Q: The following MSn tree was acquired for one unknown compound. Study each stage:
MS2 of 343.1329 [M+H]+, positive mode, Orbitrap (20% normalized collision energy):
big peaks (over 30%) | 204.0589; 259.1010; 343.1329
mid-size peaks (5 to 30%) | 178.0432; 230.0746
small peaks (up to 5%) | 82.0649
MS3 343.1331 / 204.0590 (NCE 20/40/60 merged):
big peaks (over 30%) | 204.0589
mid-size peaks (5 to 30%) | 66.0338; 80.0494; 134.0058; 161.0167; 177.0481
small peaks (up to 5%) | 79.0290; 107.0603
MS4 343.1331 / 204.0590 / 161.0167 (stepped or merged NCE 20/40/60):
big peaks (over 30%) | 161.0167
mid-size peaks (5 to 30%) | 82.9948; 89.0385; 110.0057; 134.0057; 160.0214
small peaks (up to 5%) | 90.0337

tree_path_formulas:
C16H19N6OS+, minus C6H9N3O gives C10H10N3S+, minus C2H5N gives C8H5N2S+
{"formula": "C16H18N6OS", "smiles": "Cc1nc(CN2CCN(c3ccc(-c4cccs4)nn3)CC2)no1"}
